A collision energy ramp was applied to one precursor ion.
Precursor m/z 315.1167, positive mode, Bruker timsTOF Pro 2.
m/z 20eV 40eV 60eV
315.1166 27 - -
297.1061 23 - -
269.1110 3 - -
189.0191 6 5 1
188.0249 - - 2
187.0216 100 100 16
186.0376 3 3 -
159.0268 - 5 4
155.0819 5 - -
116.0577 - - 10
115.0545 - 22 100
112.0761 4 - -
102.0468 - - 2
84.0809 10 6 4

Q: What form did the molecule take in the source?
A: [M+H]+
Q: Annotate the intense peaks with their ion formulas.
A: 297.1061 C17H17N2OS+; 187.0216 C11H7OS+
Q: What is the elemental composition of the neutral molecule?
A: C17H18N2O2S
Q: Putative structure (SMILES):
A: O=C(NC1CCCCNC1=O)c1cc(-c2ccccc2)cs1
